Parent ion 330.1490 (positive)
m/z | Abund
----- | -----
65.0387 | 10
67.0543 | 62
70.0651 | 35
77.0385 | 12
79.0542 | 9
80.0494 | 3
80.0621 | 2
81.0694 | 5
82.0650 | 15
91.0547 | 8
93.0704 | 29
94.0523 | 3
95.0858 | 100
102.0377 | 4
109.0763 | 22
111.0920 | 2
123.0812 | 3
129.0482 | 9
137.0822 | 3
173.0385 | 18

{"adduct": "[M+H]+", "neutral_mass": "329.1409", "candidate_formulas": "C15H19N7S (-1.6 ppm), C14H23N3O4S (+2.4 ppm), C16H21F2NO4 (-6.5 ppm); 48 CHNOPSFCl formulas within 10 ppm", "formula": "C14H23N3O4S", "fragments": "109.0763 C6H9N2+, 95.0858 C7H11+, 93.0704 C7H9+, 70.0651 C4H8N+, 67.0543 C5H7+", "smiles": "c1(C(C)C)nc(S(=O)(=O)NC2CCCCCC2C(=O)O)c[nH]1", "instrument": "Bruker timsTOF Pro 2", "collision_energy": "60 eV", "ccs": "176.1"}
